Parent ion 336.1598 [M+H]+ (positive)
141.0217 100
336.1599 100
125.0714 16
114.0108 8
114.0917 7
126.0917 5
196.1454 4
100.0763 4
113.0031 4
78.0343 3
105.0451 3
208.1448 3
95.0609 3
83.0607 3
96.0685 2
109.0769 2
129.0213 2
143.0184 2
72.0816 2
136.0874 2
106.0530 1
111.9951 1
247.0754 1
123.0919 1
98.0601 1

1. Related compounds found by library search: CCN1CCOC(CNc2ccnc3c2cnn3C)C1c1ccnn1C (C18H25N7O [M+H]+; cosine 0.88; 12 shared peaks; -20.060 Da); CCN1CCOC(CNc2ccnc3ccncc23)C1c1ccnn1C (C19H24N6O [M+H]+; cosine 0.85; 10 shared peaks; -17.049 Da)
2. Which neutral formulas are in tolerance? C18H22FNO4 (-2.3 ppm), C16H22ClN5O (+3.7 ppm), C13H25F4NO2S (-5.0 ppm); 44 CHNOPSFCl formulas within 10 ppm
3. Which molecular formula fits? C16H22ClN5O
4. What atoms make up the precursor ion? C16H23ClN5O+
5. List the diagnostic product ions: 100.0763 = methylene-morpholinium
6. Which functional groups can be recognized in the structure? tertiary amine; pyridine; morpholine; pyrazole; aryl chloride
7. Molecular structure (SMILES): CCN1CCOC(CNc2ccncc2Cl)C1c1ccnn1C
8. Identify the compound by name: 3-chloro-N-{[(2S,3S)-4-ethyl-3-(1-methyl-1H-pyrazol-5-yl)morpholin-2-yl]methyl}pyridin-4-amine
9. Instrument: Bruker timsTOF Pro 2
10. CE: stepped 20/40/60 eV
11. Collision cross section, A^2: 266.4
